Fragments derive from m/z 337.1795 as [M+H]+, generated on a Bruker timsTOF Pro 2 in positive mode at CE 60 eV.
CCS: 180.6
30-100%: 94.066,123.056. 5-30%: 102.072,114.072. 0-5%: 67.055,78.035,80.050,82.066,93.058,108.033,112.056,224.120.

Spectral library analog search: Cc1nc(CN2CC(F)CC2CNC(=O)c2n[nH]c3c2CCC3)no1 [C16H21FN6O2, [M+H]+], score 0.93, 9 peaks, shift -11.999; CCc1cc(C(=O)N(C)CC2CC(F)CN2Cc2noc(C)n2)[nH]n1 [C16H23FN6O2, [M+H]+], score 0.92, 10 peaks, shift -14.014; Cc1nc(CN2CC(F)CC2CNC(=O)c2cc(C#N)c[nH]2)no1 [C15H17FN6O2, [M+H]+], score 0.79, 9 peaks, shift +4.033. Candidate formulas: C15H24N6OS (-3.0 ppm), C15H21FN6O2 (+3.6 ppm), C16H29ClO5 (+5.6 ppm); 39 CHNOPSFCl formulas within 10 ppm. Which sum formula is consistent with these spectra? C15H21FN6O2. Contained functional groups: amide, tertiary amine, pyrrolidine, pyrazole. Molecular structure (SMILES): C1(CNC(=O)c2cc(CC)n[nH]2)CC(F)CN1Cc1noc(C)n1.
